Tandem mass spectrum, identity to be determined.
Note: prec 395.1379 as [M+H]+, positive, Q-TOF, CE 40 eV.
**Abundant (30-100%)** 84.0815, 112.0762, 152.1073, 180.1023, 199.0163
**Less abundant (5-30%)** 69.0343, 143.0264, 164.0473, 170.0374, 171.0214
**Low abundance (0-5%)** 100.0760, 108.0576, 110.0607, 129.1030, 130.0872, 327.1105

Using [M+H]+, the arithmetic 395.1379 - 1.0073 gives 394.1306 Da for M.
Elemental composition C19H23ClN2O5 (+2.7 ppm, RDBE 9), picked from 157 formulas within 10 ppm.
Diagnostic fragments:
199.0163 C9H8ClO3+, loss of C10H16N2O2
180.1023 C10H14NO2+, loss of C9H10ClNO3
171.0214 C8H8ClO2+, loss of C11H16N2O3
170.0374 C8H9ClNO+, loss of C11H15NO4
152.1073 C9H14NO+, loss of C10H10ClNO4
112.0762 C6H10NO+, loss of C13H14ClNO4
84.0815 C5H10N+, loss of C14H14ClNO5; tetrahydropyridinium (piperidine type)
This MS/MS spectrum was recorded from C1CCN(C(=O)C2CC2)CC1C(=O)NC(C(=O)O)c1ccc(OC)c(Cl)c1, which has the formula C19H23ClN2O5.
Stereochemistry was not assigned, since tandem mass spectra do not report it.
